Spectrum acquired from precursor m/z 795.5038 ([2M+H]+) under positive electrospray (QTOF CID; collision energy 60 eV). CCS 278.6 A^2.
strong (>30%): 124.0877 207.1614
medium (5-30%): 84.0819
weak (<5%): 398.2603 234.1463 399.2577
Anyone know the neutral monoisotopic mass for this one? 397.2478. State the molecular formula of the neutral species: C22H31N5O2. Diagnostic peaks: 84.0819 = tetrahydropyridinium (piperidine type). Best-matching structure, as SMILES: COc1ccc(C)cc1CCNC(=O)N1CCCCC1c1nnc2n1CCCC2.
